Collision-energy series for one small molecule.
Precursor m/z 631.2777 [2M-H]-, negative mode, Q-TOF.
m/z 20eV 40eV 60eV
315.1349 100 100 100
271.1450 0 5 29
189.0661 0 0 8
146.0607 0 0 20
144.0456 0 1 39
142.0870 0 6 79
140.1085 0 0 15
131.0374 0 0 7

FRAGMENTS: 315.1349 C17H19N2O4-; 271.1450 C16H19N2O2-; 146.0607 C9H8NO-; 144.0456 C9H6NO-; 142.0870 C7H12NO2-; 140.1085 C8H14NO-
FORMULA: C17H20N2O4
SMILES: c1cccc2c1CN(CC(=O)N1CCC(CC(=O)O)CC1)C2=O
